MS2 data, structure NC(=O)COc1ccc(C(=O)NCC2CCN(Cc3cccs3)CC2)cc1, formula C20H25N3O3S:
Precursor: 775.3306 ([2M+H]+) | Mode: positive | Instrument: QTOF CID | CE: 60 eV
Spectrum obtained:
97.0109: 999
178.0486: 109
290.1514: 162
CCS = 266.6
